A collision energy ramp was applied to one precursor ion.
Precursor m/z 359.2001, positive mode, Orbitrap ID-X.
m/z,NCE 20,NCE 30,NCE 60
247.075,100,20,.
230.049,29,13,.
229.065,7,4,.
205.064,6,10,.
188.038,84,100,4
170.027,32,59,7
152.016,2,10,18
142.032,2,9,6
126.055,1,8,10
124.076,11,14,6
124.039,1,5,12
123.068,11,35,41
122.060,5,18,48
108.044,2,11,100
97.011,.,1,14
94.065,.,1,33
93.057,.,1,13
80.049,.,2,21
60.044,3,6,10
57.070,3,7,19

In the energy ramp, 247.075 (C9H15N2O4S+) starts as the base peak and 108.044 (C6H6NO+) ends as it.
{"adduct": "[M+H]+", "fragments": "247.075 C9H15N2O4S+; 230.049 C9H12NO4S+; 188.038 C7H10NO3S+; 170.027 C7H8NO2S+; 124.076 C7H10NO+; 123.068 C7H9NO+; 122.060 C7H8NO+; 108.044 C6H6NO+", "formula": "C17H30N2O4S", "name": "2-acetyl-5,5-dioxo-N-(2,4,4-trimethylpentan-2-yl)-5lambda6-thia-2-azaspiro[3.4]octane-8-carboxamide", "smiles": "CC(=O)N1CC2(C1)C(C(=O)NC(C)(C)CC(C)(C)C)CCS2(=O)=O"}
